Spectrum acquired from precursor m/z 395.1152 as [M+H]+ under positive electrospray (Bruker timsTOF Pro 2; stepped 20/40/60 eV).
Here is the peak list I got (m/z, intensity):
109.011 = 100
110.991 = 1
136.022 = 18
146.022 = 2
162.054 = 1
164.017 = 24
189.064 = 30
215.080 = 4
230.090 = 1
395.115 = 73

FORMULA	C18H17F3N4OS
SMILES	c1(N2CCN(Cc3coc(-c4cccs4)n3)CC2)cc(C(F)(F)F)ccn1
